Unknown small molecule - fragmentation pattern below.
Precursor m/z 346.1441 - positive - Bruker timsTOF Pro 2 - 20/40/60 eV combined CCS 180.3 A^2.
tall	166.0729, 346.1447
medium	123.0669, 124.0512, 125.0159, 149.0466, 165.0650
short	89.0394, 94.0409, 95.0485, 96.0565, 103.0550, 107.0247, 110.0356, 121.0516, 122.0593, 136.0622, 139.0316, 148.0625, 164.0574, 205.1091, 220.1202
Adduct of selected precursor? [M+H]+. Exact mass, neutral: 345.1356. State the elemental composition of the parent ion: C17H21ClN5O+. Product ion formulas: 166.0729 C6H8N5O+, 165.0650 C6H7N5O+, 149.0466 C6H5N4O+, 125.0159 C7H6Cl+, 123.0669 C5H7N4+. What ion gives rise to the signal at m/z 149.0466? C6H5N4O+. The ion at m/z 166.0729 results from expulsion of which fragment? C11H13Cl. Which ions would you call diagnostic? 125.0159 = chlorobenzyl. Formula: C17H20ClN5O. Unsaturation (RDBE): 10. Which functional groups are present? benzene ring, pyrazole, pyrimidine, aryl chloride. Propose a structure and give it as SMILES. Cn1ncc2c(=O)[nH]c(NCC(C)(C)Cc3cccc(Cl)c3)nc21. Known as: 6-{[3-(3-chlorophenyl)-2,2-dimethylpropyl]amino}-1-methyl-1H,4H,5H-pyrazolo[3,4-d]pyrimidin-4-one.
